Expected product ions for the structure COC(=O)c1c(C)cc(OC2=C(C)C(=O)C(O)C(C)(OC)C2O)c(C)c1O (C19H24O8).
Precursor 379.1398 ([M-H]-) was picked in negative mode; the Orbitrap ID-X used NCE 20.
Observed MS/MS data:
intense (above 30% of base peak) | 303.1223 [C17H19O5-] 195.0657 [C10H11O4-]
moderate (5-30%) | 379.1382 [C19H23O8-] 163.0399 [C9H7O3-]
faint (below 5%) | 107.0500 [C7H7O-]
